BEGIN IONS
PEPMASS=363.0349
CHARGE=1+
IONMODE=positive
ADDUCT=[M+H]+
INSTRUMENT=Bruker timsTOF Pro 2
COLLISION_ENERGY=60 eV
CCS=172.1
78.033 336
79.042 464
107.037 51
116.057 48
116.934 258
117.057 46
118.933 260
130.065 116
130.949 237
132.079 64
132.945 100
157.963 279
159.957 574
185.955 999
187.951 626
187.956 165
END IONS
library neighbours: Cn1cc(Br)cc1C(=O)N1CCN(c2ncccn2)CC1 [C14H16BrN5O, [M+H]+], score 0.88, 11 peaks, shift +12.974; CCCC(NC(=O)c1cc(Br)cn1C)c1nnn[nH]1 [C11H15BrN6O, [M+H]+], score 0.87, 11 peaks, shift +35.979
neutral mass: 362.0266
formula: C16H15BrN2O3
smiles: c1(C(=O)N2Cc3ccccc3CC2C(=O)O)cc(Br)cn1C
name: 2-(4-bromo-1-methyl-1H-pyrrole-2-carbonyl)-1,2,3,4-tetrahydroisoquinoline-3-carboxylic acid
